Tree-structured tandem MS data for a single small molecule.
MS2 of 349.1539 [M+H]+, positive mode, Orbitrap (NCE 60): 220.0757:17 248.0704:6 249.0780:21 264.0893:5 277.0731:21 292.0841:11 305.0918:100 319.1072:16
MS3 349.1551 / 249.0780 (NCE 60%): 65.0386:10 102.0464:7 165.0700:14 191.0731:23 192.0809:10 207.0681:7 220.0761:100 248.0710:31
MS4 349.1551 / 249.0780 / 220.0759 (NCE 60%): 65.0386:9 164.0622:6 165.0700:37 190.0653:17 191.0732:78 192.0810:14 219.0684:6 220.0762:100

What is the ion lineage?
C21H21N2O3+, minus C5H10NO gives C16H11NO2+, minus CHO gives C15H10NO+
1. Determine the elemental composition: C21H20N2O3
2. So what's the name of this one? EMI56
3. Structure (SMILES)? CCN(CC)c1cc2oc(=O)c(-c3nc4ccccc4o3)cc2cc1C
